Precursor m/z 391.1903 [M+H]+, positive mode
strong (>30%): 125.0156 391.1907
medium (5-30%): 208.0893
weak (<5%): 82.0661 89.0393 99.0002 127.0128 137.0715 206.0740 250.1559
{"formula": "C20H27ClN4O2", "diagnostic_ions": "125.0156 = chlorobenzyl", "rdbe": "9", "smiles": "CC(=O)N1CCC2C(C1)NC(=O)N2C1CCN(Cc2ccc(Cl)cc2)CC1", "name": "5-acetyl-1-{1-[(4-chlorophenyl)methyl]piperidin-4-yl}-octahydro-1H-imidazo[4,5-c]pyridin-2-one", "instrument": "Bruker timsTOF Pro 2", "collision_energy": "20/40/60 eV combined", "ccs": "188.0"}
